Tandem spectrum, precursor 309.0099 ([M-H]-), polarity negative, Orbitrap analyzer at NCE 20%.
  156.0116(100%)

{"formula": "C13H11ClN2O3S", "groups": "ester, methoxy, urea, benzene ring, thiophene, aryl chloride", "smiles": "COC(=O)c1sccc1NC(=O)Nc1ccc(Cl)cc1"}
